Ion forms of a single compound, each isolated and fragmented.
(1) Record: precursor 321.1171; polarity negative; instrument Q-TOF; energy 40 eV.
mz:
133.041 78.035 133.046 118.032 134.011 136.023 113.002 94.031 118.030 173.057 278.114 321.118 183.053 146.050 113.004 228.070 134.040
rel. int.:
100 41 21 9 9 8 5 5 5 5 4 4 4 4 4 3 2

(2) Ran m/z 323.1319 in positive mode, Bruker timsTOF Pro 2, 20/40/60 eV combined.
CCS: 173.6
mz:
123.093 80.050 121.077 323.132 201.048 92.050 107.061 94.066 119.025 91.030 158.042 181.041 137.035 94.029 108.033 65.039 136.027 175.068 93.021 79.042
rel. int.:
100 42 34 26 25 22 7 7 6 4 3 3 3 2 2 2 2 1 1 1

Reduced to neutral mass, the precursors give 322.1244 from 321.1171 as [M-H]-, 322.1246 from 323.1319 as [M+H]+.
1. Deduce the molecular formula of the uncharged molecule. C15H16F2N4O2
2. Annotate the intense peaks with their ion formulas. from the [M-H]- precursor, 134.011 C6H2N2O2-, 133.041 C7H5N2O-, 118.030 C7H4NO-, 78.035 C5H4N-
3. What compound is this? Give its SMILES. n1c(NC(=O)N(C)Cc2ccncc2)cccc1OCC(F)F
